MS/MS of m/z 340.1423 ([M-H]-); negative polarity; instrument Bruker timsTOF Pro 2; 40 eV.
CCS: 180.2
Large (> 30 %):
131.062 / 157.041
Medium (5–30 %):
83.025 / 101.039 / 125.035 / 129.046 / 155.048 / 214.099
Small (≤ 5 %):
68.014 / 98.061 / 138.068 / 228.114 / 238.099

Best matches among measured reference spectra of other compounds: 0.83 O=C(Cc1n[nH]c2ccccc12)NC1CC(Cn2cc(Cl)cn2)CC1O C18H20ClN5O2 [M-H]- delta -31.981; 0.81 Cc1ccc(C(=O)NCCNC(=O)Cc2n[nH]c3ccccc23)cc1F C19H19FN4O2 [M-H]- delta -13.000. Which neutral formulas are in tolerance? C12H22F3N5OS (-0.4 ppm), C17H19N5O3 (+2.3 ppm), C15H21F2N5S (+2.9 ppm), C13H27NO7S (-3.7 ppm), C14H29ClNO4P (-7.9 ppm); 43 CHNOPSFCl formulas within 10 ppm. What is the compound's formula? C17H19N5O3. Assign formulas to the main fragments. 157.041 C9H5N2O-, 131.062 C8H7N2-, 83.025 C3H3N2O-. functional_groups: amide, benzene ring, morpholine, pyrazole. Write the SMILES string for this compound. Cc1nnc(C2CN(C(=O)Cc3n[nH]c4ccccc34)CC(C)O2)o1.
